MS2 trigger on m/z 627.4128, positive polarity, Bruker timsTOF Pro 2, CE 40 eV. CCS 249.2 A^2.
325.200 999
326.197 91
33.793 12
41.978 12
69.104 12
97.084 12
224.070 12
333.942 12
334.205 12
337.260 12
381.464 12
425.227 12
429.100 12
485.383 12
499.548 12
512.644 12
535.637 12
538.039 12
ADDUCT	[2M+Na]+
NEUTRAL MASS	302.2107
FORMULA	C17H26N4O
PRECURSOR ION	C34H52N8NaO2+
FRAGMENTS	325.200 C17H26N4NaO+
